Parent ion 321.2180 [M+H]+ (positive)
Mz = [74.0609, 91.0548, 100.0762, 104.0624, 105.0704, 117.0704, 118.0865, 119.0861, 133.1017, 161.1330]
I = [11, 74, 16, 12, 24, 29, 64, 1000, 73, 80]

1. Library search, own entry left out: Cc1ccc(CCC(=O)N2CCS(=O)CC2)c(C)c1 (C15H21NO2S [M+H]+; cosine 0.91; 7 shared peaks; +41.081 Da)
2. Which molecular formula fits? C18H28N2O3
3. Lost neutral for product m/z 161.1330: C6H12N2O3
4. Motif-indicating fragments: 91.0548 = benzyl/tropylium
5. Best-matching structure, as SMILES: CCc1ccc(C(NC(=O)N2CCOC(CO)C2)C(C)C)cc1
6. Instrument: Bruker timsTOF Pro 2
7. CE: 40 eV
8. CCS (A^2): 180.7
